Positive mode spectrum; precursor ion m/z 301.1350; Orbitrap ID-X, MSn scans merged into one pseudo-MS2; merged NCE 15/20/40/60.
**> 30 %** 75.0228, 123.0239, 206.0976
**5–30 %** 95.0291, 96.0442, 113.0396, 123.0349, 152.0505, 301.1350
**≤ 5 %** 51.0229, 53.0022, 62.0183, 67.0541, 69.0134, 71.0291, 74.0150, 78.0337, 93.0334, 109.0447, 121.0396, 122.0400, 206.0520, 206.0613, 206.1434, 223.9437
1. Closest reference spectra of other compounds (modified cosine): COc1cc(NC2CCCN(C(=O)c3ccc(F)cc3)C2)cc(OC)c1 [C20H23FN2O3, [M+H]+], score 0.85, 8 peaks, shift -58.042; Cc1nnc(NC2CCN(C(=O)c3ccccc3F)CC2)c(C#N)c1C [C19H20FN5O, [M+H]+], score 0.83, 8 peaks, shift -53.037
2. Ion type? [M+H]+
3. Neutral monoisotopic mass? 300.1274
4. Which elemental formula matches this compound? C17H17FN2O2
5. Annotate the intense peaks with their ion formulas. 206.0976 C12H13FNO+; 152.0505 C8H7FNO+; 123.0239 C7H4FO+; 96.0442 C5H6NO+; 75.0228 C6H3+
6. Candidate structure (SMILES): O=C(c1ccccc1F)N1CCC(Oc2ccccn2)CC1
